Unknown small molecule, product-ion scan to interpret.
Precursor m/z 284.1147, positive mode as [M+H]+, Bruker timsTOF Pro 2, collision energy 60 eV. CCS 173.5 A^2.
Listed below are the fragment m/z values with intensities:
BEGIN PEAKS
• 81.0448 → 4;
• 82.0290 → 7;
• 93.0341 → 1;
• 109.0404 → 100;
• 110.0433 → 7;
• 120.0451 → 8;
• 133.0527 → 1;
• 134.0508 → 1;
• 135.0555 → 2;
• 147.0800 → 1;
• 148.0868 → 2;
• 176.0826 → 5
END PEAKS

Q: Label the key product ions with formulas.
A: 176.0826 C9H10N3O+; 109.0404 C5H5N2O+; 81.0448 C4H5N2+
Q: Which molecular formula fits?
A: C14H13N5O2
Q: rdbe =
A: 11
Q: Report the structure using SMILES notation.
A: Cn1cc(C(=O)Oc2cccc(-c3ncn(C)n3)c2)cn1
